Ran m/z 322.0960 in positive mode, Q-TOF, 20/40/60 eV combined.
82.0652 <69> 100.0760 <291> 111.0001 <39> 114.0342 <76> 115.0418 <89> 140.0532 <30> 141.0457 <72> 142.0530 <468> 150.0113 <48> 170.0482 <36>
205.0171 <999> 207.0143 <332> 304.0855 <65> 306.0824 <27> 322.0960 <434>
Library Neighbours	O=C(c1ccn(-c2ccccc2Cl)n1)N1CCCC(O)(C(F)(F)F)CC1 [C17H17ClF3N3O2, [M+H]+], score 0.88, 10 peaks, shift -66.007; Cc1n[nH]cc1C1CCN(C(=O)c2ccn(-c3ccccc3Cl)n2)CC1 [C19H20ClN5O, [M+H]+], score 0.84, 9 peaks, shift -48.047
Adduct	[M+H]+
Candidate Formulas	C8H16ClN9OS (+0.1 ppm), C9H19F3N3O2PS (-0.1 ppm), C15H16ClN3O3 (+2.2 ppm); 68 CHNOPSFCl formulas within 10 ppm
Formula	C15H16ClN3O3
Precursor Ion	C15H17ClN3O3+
Fragments	205.0171 C10H6ClN2O+, 142.0530 C9H6N2+, 100.0760 C5H10NO+
Smiles	O=C(c1ccn(-c2cccc(Cl)c2)n1)N1CC(O)CC1CO
Name	(3R,5S)-1-[1-(3-chlorophenyl)-1H-pyrazole-3-carbonyl]-5-(hydroxymethyl)pyrrolidin-3-ol
